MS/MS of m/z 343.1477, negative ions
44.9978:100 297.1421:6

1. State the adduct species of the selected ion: [M+HCOO]-
2. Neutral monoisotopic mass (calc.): 298.1493
3. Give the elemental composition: C15H20F2N2O2
4. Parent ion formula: C16H21F2N2O4-
5. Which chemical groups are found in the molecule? urea; benzene ring
6. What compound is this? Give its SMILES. CC1(C)OCCC1NC(=O)NCc1ccc(C(F)F)cc1
7. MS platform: Orbitrap ID-X
8. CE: NCE 20
